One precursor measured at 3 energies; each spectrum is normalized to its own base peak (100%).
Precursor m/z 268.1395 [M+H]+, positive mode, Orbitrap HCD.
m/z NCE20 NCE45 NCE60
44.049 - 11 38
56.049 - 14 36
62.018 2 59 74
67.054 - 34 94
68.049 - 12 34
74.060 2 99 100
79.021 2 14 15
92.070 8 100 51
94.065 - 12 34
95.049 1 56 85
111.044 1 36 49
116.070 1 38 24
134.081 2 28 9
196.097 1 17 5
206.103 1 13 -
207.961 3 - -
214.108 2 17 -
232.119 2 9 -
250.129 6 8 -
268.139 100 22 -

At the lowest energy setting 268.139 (C10H22NO7+) is the base peak; at the highest, 74.060 (C3H8NO+) is.
Note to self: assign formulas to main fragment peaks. 214.108 C10H16NO4+, 206.103 C8H16NO5+, 196.097 C10H14NO3+, 134.081 C5H12NO3+, 116.070 C5H10NO2+, 111.044 C6H7O2+, 94.065 C6H8N+, 92.070 C3H10NO2+
Candidate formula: C10H21NO7
What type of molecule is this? Alcohols and polyols
Compound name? voglibose
Enter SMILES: OCC(CO)NC1CC(O)(CO)C(O)C(O)C1O
